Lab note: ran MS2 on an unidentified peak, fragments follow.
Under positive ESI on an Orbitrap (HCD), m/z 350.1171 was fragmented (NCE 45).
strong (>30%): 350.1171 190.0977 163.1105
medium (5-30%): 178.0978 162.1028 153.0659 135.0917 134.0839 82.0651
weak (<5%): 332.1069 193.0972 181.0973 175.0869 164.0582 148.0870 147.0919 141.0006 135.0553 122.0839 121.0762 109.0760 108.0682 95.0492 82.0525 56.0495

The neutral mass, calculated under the [M+H]+ assumption, is 350.1171 - 1.0073 = 349.1098 Da.
Mass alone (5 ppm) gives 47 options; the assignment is C16H19N3O4S, error +0.6 ppm, RDBE 9.
Here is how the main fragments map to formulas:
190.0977 C10H12N3O+, loss of C6H8O3S
178.0978 C9H12N3O+, loss of C7H8O3S
163.1105 C9H13N3+, loss of C7H7O4S
153.0659 C7H9N2O2+, loss of C9H11NO2S
135.0917 C8H11N2+, loss of C8H9NO4S
134.0839 C8H10N2+, loss of C8H10NO4S
82.0651 C5H8N+, loss of C11H12N2O4S
ID: c1(C)[nH]c(C2CCN(S(=O)(=O)c3ccccc3)CC2)nc1C(=O)O  FORMULA: C16H19N3O4S
